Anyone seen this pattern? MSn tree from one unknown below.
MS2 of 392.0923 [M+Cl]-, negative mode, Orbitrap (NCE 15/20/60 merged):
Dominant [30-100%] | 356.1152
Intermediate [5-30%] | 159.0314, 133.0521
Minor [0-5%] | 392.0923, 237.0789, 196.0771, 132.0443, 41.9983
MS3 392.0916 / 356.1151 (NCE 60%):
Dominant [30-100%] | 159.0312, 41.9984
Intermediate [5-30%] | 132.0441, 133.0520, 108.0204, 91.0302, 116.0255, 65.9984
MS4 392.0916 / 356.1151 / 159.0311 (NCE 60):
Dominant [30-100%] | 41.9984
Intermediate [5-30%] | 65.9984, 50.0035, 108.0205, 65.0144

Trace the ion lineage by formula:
C20H15ClN5O2-, minus ClH gives C20H14N5O2-, minus C13H11NO gives C7H3N4O-
formula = C20H15N5O2
smiles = O=C(Nc1ccccc1)c1cccc(C(=O)Nc2ccc3nncn3c2)c1
